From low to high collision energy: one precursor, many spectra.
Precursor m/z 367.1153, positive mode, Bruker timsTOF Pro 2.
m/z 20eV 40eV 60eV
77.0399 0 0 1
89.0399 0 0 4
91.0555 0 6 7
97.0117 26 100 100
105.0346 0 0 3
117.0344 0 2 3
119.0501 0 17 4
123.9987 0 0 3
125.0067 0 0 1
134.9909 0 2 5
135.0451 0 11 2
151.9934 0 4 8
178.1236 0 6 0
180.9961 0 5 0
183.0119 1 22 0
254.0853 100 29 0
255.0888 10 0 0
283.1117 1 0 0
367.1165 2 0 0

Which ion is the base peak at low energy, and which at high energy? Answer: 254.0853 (C12H16NO3S+) and 97.0117 (C5H5S+), respectively.
Adduct: [M+H]+
Fragments: 254.0853 C12H16NO3S+, 183.0119 C8H7O3S+, 119.0501 C8H7O+, 97.0117 C5H5S+
Formula: C17H22N2O3S2
Smiles: c1c(C(=O)NCc2cccs2)ccc(C)c1S(=O)(=O)N(CC)CC
